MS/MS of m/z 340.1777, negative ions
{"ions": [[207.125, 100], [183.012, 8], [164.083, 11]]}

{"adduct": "[M-H]-", "candidate_formulas": "C18H23N5O2 (-0.6 ppm), C12H25F2N5O4 (-7.3 ppm), C13H29ClFN5S (+9.8 ppm); 29 CHNOPSFCl formulas within 10 ppm", "formula": "C18H23N5O2", "smiles": "Cc1ccncc1CC(=O)N1CCC(c2cc(O)nc(N(C)C)n2)C1", "instrument": "Bruker timsTOF Pro 2", "collision_energy": "40 eV", "ccs": "196.9"}
